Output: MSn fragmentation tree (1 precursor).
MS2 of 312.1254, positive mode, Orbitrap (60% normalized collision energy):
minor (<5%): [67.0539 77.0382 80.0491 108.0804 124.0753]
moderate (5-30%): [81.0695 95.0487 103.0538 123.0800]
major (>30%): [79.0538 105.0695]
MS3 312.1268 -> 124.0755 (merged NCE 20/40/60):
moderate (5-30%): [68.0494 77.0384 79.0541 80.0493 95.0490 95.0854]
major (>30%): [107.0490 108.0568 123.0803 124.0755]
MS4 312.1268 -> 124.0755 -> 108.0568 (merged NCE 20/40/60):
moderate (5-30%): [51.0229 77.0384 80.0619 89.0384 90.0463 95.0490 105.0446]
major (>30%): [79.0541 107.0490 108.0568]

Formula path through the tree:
C15H22NO4S+ -(C8H12O3S)-> C7H10NO+ -(H2N)-> C7H8O+
adduct: [M+H]+
formula: C15H21NO4S
smiles: C(=O)(O)CCC1CCCN1S(=O)(=O)c1cc(C)ccc1C
